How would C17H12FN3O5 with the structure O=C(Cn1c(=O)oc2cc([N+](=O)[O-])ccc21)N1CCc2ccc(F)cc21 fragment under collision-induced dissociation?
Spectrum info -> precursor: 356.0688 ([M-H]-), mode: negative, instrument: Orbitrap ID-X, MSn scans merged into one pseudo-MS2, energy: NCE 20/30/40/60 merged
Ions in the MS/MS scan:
mass | Int. | Ion
45.9933 | 38 | NO2-
105.0221 | 42 | C6H3NO-
133.0170 | 43 | C7H3NO2-
134.0413 | 30 | C8H5FN-
162.0197 | 31 | C8H4NO3-
163.0149 | 48 | C7H3N2O3-
191.0099 | 100 | C8H3N2O4-
204.0465 | 92 | 
